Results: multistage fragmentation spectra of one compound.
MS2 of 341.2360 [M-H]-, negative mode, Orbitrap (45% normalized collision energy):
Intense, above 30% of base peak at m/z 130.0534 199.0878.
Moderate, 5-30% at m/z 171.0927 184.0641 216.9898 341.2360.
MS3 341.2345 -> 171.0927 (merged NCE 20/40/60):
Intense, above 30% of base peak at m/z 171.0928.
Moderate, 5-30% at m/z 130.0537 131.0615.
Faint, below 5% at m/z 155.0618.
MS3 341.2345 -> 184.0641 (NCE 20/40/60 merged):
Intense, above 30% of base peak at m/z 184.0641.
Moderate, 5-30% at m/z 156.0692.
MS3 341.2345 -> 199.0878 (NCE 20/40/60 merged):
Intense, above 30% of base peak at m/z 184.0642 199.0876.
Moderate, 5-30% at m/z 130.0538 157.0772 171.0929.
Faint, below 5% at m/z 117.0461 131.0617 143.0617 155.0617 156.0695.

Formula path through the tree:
C20H29N4O- -(C9H18N2O)-> C11H11N2-
C20H29N4O- -(C9H21N2)-> C11H8N2O-
C20H29N4O- -(C8H18N2)-> C12H11N2O-
FORMULA: C20H30N4O
SMILES: CN(C)CC1CCN(C(=O)C(C)(C)Cc2nc3ccccc3[nH]2)CC1
